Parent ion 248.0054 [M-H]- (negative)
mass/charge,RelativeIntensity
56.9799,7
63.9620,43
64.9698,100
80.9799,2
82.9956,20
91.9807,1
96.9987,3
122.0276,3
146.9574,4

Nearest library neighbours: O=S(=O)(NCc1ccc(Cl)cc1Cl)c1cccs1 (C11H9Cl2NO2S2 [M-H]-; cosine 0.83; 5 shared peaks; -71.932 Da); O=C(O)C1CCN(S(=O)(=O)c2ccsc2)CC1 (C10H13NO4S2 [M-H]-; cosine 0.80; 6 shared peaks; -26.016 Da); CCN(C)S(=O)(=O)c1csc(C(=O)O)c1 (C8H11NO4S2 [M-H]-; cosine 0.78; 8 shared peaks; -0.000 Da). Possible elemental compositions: C8H11NO4S2 (-1.1 ppm), C9H4FN5OS (+2.5 ppm), C6H11ClF2NO3P (-2.6 ppm), C7H6F2N3O3P (+4.8 ppm); 16 CHNOPSFCl formulas within 5 ppm. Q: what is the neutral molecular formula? C8H11NO4S2. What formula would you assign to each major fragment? 146.9574 C4H3O2S2-, 122.0276 C3H8NO2S-, 82.9956 C4H3S-, 64.9698 HO2S-, 63.9620 O2S-. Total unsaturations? 4. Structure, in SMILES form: CCCNS(=O)(=O)c1csc(C(=O)O)c1. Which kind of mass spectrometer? Orbitrap ID-X. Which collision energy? NCE 60.
